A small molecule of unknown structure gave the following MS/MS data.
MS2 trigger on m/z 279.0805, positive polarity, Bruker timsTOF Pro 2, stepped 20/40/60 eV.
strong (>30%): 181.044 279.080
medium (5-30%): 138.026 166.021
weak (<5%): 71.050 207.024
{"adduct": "[M+H]+", "neutral_mass": "278.0725", "formula": "C13H14N2O3S", "smiles": "O(C)c1ccc2nc(NC(=O)C3CCCO3)sc2c1"}
